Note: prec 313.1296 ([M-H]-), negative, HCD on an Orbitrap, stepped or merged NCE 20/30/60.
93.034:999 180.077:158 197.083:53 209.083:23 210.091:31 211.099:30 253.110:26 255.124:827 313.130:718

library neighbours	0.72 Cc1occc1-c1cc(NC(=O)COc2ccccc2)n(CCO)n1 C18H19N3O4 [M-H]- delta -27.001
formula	C16H18N4O3
smiles	O=C(COc1ccccc1)Nc1cnc(N2CCOCC2)nc1
name	N-[2-(MORPHOLIN-4-YL)PYRIMIDIN-5-YL]-2-PHENOXYACETAMIDE
